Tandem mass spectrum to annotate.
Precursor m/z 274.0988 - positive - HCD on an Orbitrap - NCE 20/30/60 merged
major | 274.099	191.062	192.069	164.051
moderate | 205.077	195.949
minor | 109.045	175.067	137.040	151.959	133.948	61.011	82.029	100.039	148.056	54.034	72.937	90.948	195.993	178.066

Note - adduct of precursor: [M+H]+. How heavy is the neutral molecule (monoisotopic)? 273.0914. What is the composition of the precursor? C14H13FN3O2+. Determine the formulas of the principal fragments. 192.069 C10H9FN2O+, 191.062 C10H8FN2O+, 164.051 C9H7FNO+. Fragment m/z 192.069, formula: C10H9FN2O+. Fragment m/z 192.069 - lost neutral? C4H4NO. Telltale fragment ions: 109.045 = fluorobenzyl. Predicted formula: C14H12FN3O2. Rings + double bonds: 10. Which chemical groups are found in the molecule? benzene ring; pyrazole; aryl fluoride. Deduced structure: Cn1nccc1-c1ccc(F)cc1OCc1ccon1.
